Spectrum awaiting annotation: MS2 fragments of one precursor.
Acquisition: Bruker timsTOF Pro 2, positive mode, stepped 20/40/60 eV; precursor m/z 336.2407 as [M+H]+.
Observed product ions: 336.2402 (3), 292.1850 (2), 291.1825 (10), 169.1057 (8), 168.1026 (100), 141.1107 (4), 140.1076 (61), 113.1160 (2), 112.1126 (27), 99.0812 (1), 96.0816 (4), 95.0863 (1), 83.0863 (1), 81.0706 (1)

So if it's [M+H]+, the molecule itself is 336.2407 - 1.0073 = 335.2334 Da.
Mass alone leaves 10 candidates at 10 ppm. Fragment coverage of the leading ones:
C17H29N5O2 +3.9 ppm, 93%
C14H33N5O2S -6.2 ppm, 52%
C12H30ClN9 +6.4 ppm, 93%
Explained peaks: C17H29N5O2 ties C12H30ClN9. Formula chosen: C17H29N5O2 (+3.9 ppm, RDBE 6).
Top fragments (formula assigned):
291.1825 C15H23N4O2+, loss of dimethylamine or ethylamine (C2H7N)
168.1026 C9H14NO2+, loss of C8H16N4
140.1076 C8H14NO+, loss of C9H16N4O
112.1126 C7H14N+, loss of C10H16N4O2
96.0816 C6H10N+, loss of C11H20N4O2
Identity: N-[2-(dimethylamino)-2-(1-methyl-1H-pyrazol-4-yl)ethyl]-2-(2-oxoazocan-1-yl)acetamide, C17H29N5O2, structure CN(C)C(CNC(=O)CN1CCCCCCC1=O)c1cnn(C)c1.
